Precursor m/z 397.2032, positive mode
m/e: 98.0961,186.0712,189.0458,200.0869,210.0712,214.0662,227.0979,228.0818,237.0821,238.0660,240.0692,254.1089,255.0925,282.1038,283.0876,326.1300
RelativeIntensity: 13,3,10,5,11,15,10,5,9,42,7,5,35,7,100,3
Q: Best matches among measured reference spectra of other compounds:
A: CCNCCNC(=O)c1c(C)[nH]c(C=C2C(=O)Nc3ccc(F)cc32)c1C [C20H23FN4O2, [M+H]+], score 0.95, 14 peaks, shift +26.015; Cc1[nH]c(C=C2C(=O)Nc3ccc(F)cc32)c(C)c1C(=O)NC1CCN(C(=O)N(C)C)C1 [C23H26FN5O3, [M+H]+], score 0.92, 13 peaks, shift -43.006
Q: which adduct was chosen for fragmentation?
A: [M+H]+
Q: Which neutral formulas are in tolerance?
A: C22H25FN4O2 (-0.6 ppm), C16H33ClN4O3S (-0.7 ppm), C13H27F2N8O2P (-0.9 ppm), C21H29FO6 (+2.8 ppm), C16H31Cl2FN6 (-3.0 ppm); 39 CHNOPSFCl formulas within 5 ppm
Q: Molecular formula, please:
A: C22H25FN4O2
Q: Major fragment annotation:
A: 283.0876 C16H12FN2O2+, 255.0925 C15H12FN2O+, 238.0660 C15H9FNO+, 210.0712 C14H9FN+, 98.0961 C6H12N+
Q: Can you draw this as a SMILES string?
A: Cc1[nH]c(C=C2C(=O)Nc3ccc(F)cc32)c(C)c1C(=O)NCCN1CCCC1
Q: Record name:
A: Toceranib
Q: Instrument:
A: Orbitrap ID-X
Q: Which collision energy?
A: 60% (normalized)
